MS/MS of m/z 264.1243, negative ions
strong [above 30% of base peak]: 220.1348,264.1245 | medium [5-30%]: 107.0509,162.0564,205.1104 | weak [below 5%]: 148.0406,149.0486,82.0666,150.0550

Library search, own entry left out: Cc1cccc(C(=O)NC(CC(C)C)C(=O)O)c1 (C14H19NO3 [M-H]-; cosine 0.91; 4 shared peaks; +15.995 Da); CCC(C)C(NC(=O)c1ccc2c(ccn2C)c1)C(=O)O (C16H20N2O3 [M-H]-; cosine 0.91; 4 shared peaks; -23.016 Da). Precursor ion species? [M-H]-. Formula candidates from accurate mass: C14H19NO4 (+0.6 ppm), C7H19N7O2S (-2.0 ppm), C8H20N5O3P (+4.5 ppm), C7H16FN7O3 (+6.5 ppm); 13 CHNOPSFCl formulas within 10 ppm. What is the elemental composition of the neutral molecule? C14H19NO4. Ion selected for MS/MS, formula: C14H18NO4-. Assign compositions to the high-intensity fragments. 220.1348 C13H18NO2-, 205.1104 C12H15NO2-, 162.0564 C9H8NO2-, 107.0509 C7H7O-. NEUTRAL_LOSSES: CO2 (carbon dioxide) to 220.1348. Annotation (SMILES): COc1ccc(C(=O)NC(CC(C)C)C(=O)O)cc1. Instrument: Bruker timsTOF Pro 2. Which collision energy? 20 eV. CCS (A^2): 170.3.
